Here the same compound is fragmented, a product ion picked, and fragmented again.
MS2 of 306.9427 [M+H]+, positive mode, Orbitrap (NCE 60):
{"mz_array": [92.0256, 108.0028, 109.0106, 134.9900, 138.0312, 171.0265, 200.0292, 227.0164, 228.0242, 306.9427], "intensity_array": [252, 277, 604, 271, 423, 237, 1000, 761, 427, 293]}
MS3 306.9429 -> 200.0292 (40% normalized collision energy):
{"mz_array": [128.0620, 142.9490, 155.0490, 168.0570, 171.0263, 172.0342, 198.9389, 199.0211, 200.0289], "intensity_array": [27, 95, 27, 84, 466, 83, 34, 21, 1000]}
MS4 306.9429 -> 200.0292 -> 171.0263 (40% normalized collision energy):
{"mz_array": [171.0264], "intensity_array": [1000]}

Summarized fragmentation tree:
C13H8BrO2S+ -(CBrO)-> C12H8OS+ -(CHO)-> C11H7S+
FORMULA	C13H7BrO2S
SMILES	O=c1cc(-c2cccs2)oc2ccc(Br)cc12
